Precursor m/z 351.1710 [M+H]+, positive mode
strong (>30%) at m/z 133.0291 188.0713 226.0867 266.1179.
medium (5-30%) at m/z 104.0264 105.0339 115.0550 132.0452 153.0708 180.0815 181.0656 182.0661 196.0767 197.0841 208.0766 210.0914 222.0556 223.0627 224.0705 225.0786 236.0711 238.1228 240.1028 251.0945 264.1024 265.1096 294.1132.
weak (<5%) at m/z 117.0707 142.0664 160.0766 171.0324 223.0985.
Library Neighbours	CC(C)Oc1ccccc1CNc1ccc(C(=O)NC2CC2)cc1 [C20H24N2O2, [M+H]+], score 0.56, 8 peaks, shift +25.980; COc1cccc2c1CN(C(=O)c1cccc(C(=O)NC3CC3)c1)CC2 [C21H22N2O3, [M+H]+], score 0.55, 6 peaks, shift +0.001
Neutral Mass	350.1630
Formula	C21H22N2O3
Fragments	266.1179 C17H16NO2+, 188.0713 C11H10NO2+, 133.0291 C8H5O2+
Smiles	Cc1ccc2c(c1)N(C(=O)c1cccc(C(=O)NC3CC3)c1)CC(C)O2
Instrument	Bruker timsTOF Pro 2
Collision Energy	40 eV
Ccs	183.7
